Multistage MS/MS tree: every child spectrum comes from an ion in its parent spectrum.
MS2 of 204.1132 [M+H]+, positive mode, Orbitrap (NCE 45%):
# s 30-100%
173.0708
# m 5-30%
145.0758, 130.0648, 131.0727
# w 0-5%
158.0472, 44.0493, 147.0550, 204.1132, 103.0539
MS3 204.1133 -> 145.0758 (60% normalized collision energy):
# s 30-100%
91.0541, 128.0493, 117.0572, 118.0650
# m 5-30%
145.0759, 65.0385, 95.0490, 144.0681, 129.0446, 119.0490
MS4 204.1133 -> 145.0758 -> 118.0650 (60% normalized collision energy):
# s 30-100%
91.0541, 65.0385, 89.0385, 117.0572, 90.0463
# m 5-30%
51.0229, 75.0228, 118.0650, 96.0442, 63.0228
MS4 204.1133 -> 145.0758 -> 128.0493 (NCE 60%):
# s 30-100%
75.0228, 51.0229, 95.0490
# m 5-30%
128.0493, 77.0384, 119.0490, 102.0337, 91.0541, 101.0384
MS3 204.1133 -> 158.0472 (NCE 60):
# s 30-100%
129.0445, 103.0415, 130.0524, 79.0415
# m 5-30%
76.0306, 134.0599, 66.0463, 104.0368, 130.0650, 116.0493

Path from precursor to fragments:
C11H14N3O+ -(C2H5NO)-> C9H9N2+ -(CHN)-> C8H8N+
C11H14N3O+ -(C2H5NO)-> C9H9N2+ -(H3N)-> C9H6N+
C11H14N3O+ -(C2H8N)-> C9H6N2O+
FORMULA	C11H13N3O
SMILES	CNC1Cc2cccc3[nH]c(=O)n(c23)C1
NAME	Sumanirole
